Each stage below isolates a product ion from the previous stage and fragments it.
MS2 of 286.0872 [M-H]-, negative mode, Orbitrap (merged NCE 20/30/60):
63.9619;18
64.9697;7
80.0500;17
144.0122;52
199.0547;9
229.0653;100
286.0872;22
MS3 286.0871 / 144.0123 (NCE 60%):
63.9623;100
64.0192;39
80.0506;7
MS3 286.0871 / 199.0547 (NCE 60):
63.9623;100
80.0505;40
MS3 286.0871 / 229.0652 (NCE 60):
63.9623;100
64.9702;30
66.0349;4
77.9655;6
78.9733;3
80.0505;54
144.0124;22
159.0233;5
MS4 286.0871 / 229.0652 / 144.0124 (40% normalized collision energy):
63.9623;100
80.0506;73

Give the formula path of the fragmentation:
C11H16N3O4S-, minus C6H10N2O2 gives C5H6NO2S-
C11H16N3O4S-, minus C3H5NO2 gives C8H11N2O2S-
C11H16N3O4S-, minus C2H3NO gives C9H13N2O3S-, minus C4H7NO gives C5H6NO2S-
- Which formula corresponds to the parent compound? C11H17N3O4S
- 2D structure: CNC(=O)c1cc(S(=O)(=O)N2CC(CO)C2)cn1C
